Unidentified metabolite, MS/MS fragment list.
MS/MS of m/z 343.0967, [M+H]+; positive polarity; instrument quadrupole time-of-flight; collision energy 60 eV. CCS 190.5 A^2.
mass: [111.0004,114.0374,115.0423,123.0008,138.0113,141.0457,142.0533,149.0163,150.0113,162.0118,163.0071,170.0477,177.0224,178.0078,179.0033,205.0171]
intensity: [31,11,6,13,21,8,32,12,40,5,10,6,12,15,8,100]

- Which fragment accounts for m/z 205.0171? C10H6ClN2O+
- Which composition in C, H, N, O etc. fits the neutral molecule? C17H15ClN4O2
- How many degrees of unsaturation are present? 12
- Substructure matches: amide; methoxy; benzene ring; pyridine; pyrazole; aryl chloride
- Any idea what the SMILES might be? COc1ncc(C)cc1NC(=O)c1cnn(-c2cccc(Cl)c2)c1
